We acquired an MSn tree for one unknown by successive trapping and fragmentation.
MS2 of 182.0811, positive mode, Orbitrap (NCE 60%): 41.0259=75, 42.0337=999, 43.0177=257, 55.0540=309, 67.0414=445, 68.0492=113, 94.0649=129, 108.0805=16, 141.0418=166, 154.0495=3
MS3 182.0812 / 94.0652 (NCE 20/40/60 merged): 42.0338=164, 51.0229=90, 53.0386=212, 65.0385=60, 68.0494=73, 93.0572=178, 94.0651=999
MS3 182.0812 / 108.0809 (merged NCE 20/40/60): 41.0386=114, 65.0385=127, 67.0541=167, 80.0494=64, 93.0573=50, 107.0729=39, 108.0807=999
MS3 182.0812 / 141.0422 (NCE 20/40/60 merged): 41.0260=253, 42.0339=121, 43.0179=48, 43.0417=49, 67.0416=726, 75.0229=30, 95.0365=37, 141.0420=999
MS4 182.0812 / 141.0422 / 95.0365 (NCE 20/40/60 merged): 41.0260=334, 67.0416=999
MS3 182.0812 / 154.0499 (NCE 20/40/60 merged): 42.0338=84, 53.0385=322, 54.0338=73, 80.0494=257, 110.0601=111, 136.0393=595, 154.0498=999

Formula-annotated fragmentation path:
C9H12NO3+, minus C3H4O3 gives C6H8N+
C9H12NO3+, minus C2H2O3 gives C7H10N+
C9H12NO3+, minus C3H5 gives C6H7NO3+, minus CH2O2 gives C5H5NO+
C9H12NO3+, minus C2H4 gives C7H8NO3+
- Which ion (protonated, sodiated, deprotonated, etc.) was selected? [M+H]+
- Which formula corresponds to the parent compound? C9H11NO3
- What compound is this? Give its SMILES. Cc1nc(CC2CC2)oc1C(=O)O
